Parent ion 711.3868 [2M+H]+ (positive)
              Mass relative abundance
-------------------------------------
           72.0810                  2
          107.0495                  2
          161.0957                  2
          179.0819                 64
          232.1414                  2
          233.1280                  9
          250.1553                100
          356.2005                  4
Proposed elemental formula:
C20H25N3O3
What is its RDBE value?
10
Which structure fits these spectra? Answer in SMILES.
CC1Cc2c(C(=O)N3Cc4ccccc4OC(C)(C)C3)n[nH]c2C(C)O1
Instrument:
Bruker timsTOF Pro 2
Energy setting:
60 eV
Collision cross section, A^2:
266.7
